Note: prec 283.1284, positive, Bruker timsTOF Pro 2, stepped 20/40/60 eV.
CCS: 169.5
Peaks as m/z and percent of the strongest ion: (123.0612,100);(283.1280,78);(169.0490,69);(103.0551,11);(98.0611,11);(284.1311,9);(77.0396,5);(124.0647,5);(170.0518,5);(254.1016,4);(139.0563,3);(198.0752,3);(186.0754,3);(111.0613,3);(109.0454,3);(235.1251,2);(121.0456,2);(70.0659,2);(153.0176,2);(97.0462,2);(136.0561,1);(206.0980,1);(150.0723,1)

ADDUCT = [M+H]+
FORMULA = C14H19FN2OS
SMILES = CSCc1cc(F)ccc1CNC(=O)C1CCNC1
NAME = N-({4-fluoro-2-[(methylsulfanyl)methyl]phenyl}methyl)pyrrolidine-3-carboxamide
